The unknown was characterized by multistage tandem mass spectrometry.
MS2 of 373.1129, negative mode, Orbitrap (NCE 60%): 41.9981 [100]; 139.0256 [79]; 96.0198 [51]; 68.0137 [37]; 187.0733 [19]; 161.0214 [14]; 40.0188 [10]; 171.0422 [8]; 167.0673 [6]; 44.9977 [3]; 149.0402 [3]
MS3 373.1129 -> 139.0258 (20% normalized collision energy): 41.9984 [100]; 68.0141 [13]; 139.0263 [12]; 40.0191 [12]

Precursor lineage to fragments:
C15H16F3N4O4- -(C11H13F3O2)-> C4H3N4O2-
ADDUCT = [M+HCOO]-
FORMULA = C14H15F3N4O2
SMILES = CC(C)(C(=O)NCc1n[nH]c(=O)[nH]1)c1cccc(C(F)(F)F)c1
NAME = 2-methyl-N-[(5-oxo-4,5-dihydro-1H-1,2,4-triazol-3-yl)methyl]-2-[3-(trifluoromethyl)phenyl]propanamide
